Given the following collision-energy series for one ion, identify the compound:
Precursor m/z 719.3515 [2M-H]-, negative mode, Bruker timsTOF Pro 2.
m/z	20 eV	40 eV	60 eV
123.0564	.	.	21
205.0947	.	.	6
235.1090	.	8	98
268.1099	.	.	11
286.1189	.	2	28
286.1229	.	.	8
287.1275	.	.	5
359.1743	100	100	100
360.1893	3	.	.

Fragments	286.1189 C15H16N3O3-, 268.1099 C15H14N3O2-, 235.1090 C12H15N2O3-, 123.0564 C6H7N2O-
Formula	C18H24N4O4
Smiles	CCc1nnc(C2CC(O)CN2C(=O)c2cc(O)nc(CC(C)C)c2)o1
Name	4-[(2R,4R)-2-(5-ethyl-1,3,4-oxadiazol-2-yl)-4-hydroxypyrrolidine-1-carbonyl]-6-(2-methylpropyl)pyridin-2-ol
